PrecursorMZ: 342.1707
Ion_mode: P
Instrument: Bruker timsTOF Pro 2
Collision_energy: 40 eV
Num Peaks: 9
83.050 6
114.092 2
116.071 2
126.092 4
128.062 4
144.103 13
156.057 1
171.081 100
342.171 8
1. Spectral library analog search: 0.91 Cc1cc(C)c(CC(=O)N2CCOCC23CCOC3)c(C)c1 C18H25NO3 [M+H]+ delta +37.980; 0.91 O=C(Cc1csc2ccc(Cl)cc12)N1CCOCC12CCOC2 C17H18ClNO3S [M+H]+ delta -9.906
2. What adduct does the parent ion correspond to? [M+H]+
3. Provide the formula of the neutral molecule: C20H23NO4
4. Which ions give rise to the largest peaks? 171.081 C12H11O+, 144.103 C7H14NO2+, 128.062 C10H8+, 126.092 C7H12NO+, 83.050 C5H7O+
5. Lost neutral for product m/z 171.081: C8H13NO3
6. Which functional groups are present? amide; methoxy; benzene ring; morpholine
7. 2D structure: C1CC2(COCCN2C(=O)Cc2cccc3ccc(OC)cc23)CO1
